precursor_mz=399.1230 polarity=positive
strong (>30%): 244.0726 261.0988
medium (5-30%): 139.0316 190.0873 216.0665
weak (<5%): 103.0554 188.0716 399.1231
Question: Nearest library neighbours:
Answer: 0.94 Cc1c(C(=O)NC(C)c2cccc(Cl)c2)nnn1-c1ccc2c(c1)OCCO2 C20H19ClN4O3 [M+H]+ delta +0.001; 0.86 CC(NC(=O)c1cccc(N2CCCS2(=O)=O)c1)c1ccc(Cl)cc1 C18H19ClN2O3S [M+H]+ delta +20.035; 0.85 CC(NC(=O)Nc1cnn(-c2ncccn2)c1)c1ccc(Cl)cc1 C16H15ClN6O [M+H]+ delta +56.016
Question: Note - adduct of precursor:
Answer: [M+H]+
Question: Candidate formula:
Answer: C20H19ClN4O3
Question: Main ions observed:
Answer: 261.0988 C12H13N4O3+; 139.0316 C8H8Cl+
Question: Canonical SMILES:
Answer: Cc1c(C(=O)NC(C)c2ccccc2Cl)nnn1-c1ccc2c(c1)OCCO2
Question: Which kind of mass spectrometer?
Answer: Bruker timsTOF Pro 2
Question: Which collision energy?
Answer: 20 eV
Question: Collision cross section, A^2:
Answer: 199.3
